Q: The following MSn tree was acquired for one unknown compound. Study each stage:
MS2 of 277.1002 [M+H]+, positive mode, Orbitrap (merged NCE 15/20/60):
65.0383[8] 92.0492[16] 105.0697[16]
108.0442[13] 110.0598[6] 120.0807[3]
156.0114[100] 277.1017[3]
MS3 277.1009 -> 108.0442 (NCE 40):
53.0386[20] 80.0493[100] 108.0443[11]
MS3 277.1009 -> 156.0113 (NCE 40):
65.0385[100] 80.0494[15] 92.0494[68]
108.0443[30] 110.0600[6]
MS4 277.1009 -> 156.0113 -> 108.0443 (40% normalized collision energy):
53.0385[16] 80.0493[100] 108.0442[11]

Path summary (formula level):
C14H17N2O2S+ -(C8H11N)-> C6H6NO2S+ -(OS)-> C6H6NO+
{"formula": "C14H16N2O2S", "class": "Benzenoids > Benzene and substituted derivatives > Benzenesulfonamides", "smiles": "Nc1ccc(S(=O)(=O)NCCc2ccccc2)cc1"}
